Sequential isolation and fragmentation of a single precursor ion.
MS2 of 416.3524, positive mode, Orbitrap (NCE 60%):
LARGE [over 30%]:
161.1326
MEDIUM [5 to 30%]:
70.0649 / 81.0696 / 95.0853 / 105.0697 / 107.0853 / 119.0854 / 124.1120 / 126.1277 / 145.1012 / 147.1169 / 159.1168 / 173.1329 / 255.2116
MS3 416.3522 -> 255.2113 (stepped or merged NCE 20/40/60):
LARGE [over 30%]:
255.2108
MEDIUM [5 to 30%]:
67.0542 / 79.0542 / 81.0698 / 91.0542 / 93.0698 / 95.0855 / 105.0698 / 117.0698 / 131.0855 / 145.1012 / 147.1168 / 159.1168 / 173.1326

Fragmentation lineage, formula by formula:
C27H46NO2+ -(C8H19NO2)-> C19H27+
Question: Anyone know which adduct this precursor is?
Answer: [M+H]+
Question: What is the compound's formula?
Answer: C27H45NO2
Question: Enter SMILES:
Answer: CC1CCC2(NC1)OC1CC3C4CCC5CC(O)CCC5(C)C4CCC3(C)C1C2C
Question: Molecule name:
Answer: Tomatidine
